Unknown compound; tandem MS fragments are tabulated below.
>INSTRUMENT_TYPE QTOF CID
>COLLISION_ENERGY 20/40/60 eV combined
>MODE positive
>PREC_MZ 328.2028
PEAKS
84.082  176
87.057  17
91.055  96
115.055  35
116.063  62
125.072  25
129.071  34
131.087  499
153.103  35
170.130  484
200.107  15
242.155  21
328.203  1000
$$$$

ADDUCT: [M+H]+
FORMULA: C19H25N3O2
SMILES: O=C(Cc1ccc2c(c1)CCC2)N1CCC(N2CCNC2=O)CC1
